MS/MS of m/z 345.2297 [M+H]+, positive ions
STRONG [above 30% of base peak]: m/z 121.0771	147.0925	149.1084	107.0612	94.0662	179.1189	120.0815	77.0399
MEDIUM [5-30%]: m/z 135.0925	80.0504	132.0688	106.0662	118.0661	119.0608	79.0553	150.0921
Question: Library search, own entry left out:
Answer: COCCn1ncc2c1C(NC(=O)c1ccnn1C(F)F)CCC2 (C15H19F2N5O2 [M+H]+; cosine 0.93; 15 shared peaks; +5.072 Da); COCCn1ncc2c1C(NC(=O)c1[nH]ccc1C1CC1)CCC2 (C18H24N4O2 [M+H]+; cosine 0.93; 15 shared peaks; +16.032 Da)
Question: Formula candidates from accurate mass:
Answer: C16H29FN4O3 (+0.2 ppm), C13H30F2N4O4 (-3.2 ppm), C19H28N4O2 (+3.5 ppm), C14H26F2N8 (-7.0 ppm), C16H29F5N2 (-7.7 ppm); 21 CHNOPSFCl formulas within 10 ppm
Question: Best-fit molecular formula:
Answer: C19H28N4O2
Question: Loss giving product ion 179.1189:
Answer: C9H14N2O
Question: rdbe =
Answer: 8
Question: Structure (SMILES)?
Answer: C1CCC(NC(=O)c2cc(CC(C)C)c[nH]2)c2c1cnn2CCOC
Question: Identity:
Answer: N-[1-(2-methoxyethyl)-4,5,6,7-tetrahydro-1H-indazol-7-yl]-4-(2-methylpropyl)-1H-pyrrole-2-carboxamide
Question: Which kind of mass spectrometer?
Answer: Bruker timsTOF Pro 2
Question: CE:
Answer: 60 eV
